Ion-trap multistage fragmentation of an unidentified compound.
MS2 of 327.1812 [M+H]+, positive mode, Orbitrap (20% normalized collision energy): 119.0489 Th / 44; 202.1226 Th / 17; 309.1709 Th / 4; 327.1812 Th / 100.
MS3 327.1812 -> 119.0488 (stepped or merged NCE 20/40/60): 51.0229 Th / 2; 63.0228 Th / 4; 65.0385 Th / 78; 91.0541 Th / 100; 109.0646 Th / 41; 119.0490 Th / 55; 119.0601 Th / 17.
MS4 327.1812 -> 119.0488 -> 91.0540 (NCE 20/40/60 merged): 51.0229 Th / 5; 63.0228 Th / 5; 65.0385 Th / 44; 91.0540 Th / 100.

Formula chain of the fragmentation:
C18H23N4O2+ -(C10H16N4O)-> C8H7O+ -(CO)-> C7H7+
{"formula": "C18H22N4O2", "smiles": "COc1cc(NC2CCN(C(=O)c3cccc(C)c3)CC2)ncn1"}
